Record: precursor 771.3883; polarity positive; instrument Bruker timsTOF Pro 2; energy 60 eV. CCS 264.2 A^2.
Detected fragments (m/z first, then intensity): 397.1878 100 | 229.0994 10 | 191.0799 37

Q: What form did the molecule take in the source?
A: [2M+Na]+
Q: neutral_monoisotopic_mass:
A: 374.1988
Q: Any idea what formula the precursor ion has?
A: C32H60N8NaO8S2+
Q: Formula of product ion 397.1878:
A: C16H30N4NaO4S+
Q: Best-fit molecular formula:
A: C16H30N4O4S
Q: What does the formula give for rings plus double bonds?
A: 4
Q: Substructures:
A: lactam, sulfonamide, urea, piperidine
Q: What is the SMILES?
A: CCN(C1CCN(C(=O)NC(C)CN2CCCC2=O)CC1)S(C)(=O)=O
